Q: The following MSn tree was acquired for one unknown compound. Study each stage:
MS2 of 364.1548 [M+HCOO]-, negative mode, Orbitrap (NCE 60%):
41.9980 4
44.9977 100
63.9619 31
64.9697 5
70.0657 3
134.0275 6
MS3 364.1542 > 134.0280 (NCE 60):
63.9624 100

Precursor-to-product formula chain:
C14H26N3O6S- -(C10H18N2O4)-> C4H8NO2S-
Question: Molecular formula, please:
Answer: C13H25N3O4S
Question: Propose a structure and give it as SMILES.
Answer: CC1(C)COCCN1CCNC(=O)N1CCS(=O)(=O)CC1
